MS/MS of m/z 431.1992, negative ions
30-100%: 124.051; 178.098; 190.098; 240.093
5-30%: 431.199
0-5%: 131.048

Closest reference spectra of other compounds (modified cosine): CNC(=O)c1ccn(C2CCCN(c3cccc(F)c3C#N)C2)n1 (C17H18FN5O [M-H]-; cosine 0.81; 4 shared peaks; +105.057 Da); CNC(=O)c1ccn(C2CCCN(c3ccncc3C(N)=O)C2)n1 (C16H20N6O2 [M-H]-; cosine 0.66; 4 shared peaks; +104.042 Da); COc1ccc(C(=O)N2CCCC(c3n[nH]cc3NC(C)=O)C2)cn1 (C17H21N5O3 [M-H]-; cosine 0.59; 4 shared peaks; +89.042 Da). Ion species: [M-H]-. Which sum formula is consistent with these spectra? C24H25FN6O. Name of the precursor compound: Mizolastine. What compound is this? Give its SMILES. N(C)(c1nccc(=O)[nH]1)C1CCN(c2nc3ccccc3n2Cc2ccc(F)cc2)CC1. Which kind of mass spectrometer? Orbitrap ID-X. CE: 30% (normalized).
